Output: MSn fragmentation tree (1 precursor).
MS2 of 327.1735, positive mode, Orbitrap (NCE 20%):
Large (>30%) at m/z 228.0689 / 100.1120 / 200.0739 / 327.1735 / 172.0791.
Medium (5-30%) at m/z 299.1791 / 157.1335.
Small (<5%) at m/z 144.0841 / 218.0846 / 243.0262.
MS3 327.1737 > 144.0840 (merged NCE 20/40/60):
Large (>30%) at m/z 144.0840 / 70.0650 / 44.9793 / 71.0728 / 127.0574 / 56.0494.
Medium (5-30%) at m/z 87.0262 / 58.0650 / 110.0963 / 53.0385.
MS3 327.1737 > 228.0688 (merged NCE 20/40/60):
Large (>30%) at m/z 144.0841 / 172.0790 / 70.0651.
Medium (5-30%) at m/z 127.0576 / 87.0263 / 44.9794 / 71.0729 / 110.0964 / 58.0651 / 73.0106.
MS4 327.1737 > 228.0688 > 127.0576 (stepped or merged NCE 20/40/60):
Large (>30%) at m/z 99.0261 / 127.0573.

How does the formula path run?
C16H27N2O3S+ -(C9H13NO3)-> C7H14NS+
C16H27N2O3S+ -(C6H13N)-> C10H14NO3S+ -(C3H3NO3)-> C7H11S+
Adduct: [M+H]+
Formula: C16H26N2O3S
Smiles: CCC1SC(CC)C(=O)N(CC(=O)NC2CCCCC2)C1=O
